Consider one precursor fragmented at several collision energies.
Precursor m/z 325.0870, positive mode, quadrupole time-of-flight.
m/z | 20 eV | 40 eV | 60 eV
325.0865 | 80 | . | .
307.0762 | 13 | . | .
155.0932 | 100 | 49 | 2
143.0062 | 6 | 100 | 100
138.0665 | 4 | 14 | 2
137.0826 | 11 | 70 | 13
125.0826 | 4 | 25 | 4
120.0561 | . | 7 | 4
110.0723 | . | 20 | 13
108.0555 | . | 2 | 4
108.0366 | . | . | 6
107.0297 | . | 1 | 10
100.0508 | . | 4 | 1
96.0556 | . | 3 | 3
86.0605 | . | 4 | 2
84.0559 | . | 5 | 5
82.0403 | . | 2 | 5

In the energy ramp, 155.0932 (C6H11N4O+) starts as the base peak and 143.0062 (C7H5ClF+) ends as it.
{"adduct": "[M+H]+", "fragments": "307.0762 C14H13ClFN4O+, 155.0932 C6H11N4O+, 143.0062 C7H5ClF+, 138.0665 C6H8N3O+, 137.0826 C6H9N4+, 125.0826 C5H9N4+", "formula": "C14H14ClFN4O2", "smiles": "O=C(Cc1c(F)cccc1Cl)NC1CCOC1c1ncn[nH]1"}
